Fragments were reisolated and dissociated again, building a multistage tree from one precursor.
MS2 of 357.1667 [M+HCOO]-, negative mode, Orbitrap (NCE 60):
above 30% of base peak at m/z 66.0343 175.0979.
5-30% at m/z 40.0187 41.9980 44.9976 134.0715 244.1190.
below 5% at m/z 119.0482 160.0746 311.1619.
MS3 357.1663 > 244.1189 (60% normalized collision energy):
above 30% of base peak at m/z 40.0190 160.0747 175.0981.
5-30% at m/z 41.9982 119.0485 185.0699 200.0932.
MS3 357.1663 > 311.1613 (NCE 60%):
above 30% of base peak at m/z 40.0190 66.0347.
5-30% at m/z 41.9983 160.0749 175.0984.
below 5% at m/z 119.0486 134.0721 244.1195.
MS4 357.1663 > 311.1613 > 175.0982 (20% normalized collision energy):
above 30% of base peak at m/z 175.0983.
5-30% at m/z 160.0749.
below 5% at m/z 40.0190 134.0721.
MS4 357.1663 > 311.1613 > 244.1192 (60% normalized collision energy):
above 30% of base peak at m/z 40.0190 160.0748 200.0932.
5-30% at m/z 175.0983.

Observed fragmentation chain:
C17H21N6O3- -(C5H7NO2)-> C12H14N5O-
C17H21N6O3- -(CH2O2)-> C16H19N6O- -(C7H8N2O)-> C9H11N4-
C17H21N6O3- -(CH2O2)-> C16H19N6O- -(C4H5N)-> C12H14N5O-
What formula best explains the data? C16H20N6O. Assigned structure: Cc1nn(C)c(C)c1-c1cc(C(=O)NCCn2cccc2)[nH]n1.
